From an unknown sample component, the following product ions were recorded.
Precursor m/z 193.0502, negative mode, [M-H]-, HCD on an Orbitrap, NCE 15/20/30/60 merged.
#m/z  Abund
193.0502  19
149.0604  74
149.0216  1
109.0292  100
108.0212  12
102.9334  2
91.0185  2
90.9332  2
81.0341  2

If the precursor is [M-H]-, then M = 193.0502 + 1.0073 = 194.0575 Da.
How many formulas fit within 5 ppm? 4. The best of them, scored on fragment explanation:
C8H12F2OS -1.1 ppm, 1%
C5H11ClN4O2 +2.2 ppm, 1%
C10H10O4 -2.2 ppm, 97%
C11H11FS +4.8 ppm, 0%
The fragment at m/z 109.0292 argues against C8H12F2OS, since only C10H10O4 gives a fit, namely C6H5O2-.
Preferred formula C10H10O4 -- -2.2 ppm, RDBE 6, strongest fragment support.
Breaking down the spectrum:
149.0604 C9H9O2-, loss of carbon dioxide (CO2)
109.0292 C6H5O2-, loss of C4H4O2
108.0212 C6H4O2-, loss of C4H5O2
Each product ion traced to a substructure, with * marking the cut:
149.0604 *C1(C)COc2ccccc2O1
109.0292 *Oc1ccccc1O*
108.0212 *Oc1ccccc1O*
Pretty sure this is CC1(C(=O)O)COc2ccccc2O1 - formula checks out as C10H10O4.
Spatial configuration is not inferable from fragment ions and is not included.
